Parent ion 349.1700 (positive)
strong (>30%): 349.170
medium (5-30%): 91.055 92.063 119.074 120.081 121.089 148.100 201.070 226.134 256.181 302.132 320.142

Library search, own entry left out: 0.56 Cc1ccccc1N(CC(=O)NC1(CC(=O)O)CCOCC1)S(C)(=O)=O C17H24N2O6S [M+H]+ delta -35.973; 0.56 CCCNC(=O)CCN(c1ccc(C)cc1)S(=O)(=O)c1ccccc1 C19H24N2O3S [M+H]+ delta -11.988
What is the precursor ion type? [M+H]+
Molecular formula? C17H24N4O2S
Top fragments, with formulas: 148.100 C9H12N2+; 121.089 C8H11N+; 120.081 C8H10N+; 92.063 C7H8+; 91.055 C7H7+
The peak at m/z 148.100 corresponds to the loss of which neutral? C8H13N2O2S
Any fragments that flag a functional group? 91.055 = benzyl/tropylium
SMILES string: CCc1nn(C)c(CC)c1S(=O)(=O)Nc1ccc2c(c1)CN(C)C2
Common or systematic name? 3,5-diethyl-1-methyl-N-(2-methyl-2,3-dihydro-1H-isoindol-5-yl)-1H-pyrazole-4-sulfonamide
MS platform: Bruker timsTOF Pro 2
Collision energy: 20/40/60 eV combined
Collision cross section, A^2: 192.7
